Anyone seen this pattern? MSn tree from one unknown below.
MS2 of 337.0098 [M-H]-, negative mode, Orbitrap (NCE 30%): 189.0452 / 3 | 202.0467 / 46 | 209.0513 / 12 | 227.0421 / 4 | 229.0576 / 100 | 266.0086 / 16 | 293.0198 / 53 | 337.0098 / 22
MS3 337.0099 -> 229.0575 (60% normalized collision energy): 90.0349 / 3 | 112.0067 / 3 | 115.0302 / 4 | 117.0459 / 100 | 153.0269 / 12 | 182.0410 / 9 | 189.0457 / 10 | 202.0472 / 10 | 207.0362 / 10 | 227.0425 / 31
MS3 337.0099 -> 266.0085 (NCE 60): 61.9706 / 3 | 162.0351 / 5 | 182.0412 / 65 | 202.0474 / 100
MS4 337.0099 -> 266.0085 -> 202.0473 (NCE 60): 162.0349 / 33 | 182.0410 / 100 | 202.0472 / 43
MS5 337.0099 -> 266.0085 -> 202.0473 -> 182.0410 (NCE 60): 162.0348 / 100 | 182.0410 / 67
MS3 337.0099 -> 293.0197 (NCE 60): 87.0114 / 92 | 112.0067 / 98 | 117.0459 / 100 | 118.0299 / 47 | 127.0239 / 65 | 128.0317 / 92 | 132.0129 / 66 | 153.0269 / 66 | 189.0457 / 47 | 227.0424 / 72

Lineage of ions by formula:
C14H7F2N2O4S- -(C2HNO2)-> C12H6F2NO2S-
C14H7F2N2O4S- -(CO2)-> C13H7F2N2O2S-
Q: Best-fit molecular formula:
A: C14H8F2N2O4S
Q: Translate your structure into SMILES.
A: N#Cc1ccccc1S(=O)(=O)Nc1cc(F)c(F)cc1C(=O)O
